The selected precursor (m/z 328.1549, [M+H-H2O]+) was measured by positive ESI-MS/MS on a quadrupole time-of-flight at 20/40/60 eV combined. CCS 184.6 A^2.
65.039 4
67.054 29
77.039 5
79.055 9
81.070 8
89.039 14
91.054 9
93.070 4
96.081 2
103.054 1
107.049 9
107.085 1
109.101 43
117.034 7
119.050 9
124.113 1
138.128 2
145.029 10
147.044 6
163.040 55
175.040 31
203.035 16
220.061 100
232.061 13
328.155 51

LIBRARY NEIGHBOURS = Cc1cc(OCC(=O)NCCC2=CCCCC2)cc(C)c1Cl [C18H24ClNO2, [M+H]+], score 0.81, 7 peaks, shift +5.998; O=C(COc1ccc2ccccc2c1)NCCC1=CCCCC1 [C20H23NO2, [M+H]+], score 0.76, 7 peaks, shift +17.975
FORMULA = C19H23NO5
SMILES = O(CC(=O)NCCCC1CCCC1O)c1ccc2ccc(=O)oc2c1
